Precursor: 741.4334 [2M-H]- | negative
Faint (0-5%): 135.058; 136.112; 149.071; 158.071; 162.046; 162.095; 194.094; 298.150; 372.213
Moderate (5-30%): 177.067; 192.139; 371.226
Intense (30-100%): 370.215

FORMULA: C21H29N3O3
FRAGMENTS: 370.215 C21H28N3O3-, 192.139 C12H18NO-, 177.067 C9H9N2O2-, 149.071 C8H9N2O-
SMILES: CCc1ccc(C2CCCCCN2C(=O)CCc2c(C)nc(C)[nH]c2=O)o1
INSTRUMENT: Bruker timsTOF Pro 2
COLLISION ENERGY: 60 eV
